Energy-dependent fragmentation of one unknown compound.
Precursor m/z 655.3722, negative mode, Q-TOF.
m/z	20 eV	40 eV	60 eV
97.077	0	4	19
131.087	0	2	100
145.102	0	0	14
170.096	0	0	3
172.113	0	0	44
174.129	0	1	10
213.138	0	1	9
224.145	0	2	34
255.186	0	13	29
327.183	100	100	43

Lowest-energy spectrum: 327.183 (C18H23N4O2-) on top. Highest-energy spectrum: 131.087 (C10H11-) on top.
Q: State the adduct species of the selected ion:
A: [2M-H]-
Q: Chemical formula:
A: C18H24N4O2
Q: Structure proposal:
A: Cc1ccccc1C1CC(C)N(CCc2cn(CC(=O)O)nn2)C1
